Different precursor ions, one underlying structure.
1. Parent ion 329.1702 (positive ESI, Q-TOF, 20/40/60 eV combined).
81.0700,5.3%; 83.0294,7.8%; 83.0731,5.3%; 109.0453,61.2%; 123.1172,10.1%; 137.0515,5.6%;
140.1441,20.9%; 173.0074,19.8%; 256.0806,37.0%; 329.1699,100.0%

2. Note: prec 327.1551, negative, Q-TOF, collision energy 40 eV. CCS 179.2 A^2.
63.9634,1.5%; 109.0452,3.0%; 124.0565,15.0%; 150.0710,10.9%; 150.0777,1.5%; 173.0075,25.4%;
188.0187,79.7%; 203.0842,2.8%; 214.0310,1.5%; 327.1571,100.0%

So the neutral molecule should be 328.1629 from 329.1702 as [M+H]+, 328.1624 from 327.1551 as [M-H]-.
Neutral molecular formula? C16H25FN2O2S. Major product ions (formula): from the [M-H]- precursor, 188.0187 C7H7FNO2S-, 173.0075 C7H6FO2S-, 109.0452 C7H6F-. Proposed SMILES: Cc1cc(S(=O)(=O)NC2CC(C)(C)NC(C)(C)C2)ccc1F.
